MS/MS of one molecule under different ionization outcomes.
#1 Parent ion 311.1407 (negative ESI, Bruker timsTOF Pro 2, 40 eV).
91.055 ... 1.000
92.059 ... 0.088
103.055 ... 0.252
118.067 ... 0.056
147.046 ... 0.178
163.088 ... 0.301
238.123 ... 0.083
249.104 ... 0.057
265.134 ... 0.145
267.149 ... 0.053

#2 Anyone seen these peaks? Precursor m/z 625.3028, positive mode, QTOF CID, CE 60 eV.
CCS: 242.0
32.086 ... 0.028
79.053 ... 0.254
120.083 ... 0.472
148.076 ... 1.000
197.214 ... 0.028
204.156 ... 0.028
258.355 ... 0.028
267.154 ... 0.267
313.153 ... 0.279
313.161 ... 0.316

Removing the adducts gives 312.1480 from 311.1407 as [M-H]-; 312.1478 from 625.3028 as [2M+H]+.
- Which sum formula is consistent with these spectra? C18H20N2O3
- Annotate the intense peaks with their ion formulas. from the [2M+H]+ precursor, 313.153 C18H21N2O3+, 148.076 C9H10NO+, 120.083 C8H10N+, 79.053 C6H7+
- Connectivity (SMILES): CN(C)c1cccc(C(=O)NC(Cc2ccccc2)C(=O)O)c1
